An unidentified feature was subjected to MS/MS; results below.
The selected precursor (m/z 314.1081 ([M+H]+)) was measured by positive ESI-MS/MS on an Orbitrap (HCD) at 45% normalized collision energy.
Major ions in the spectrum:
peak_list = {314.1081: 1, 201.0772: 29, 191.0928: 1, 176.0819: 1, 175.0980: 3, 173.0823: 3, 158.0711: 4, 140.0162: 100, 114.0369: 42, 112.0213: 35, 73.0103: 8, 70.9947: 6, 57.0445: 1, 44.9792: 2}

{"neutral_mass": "313.0997", "formula": "C15H15N5OS", "smiles": "Cc1nc(-c2cccc(NC(=O)c3sc(C)nc3C)c2)n[nH]1"}
